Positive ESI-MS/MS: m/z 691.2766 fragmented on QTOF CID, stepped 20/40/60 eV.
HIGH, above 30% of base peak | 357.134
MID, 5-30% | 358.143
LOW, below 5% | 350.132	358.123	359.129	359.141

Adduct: [2M+Na]+
Formula: C19H18N4O2
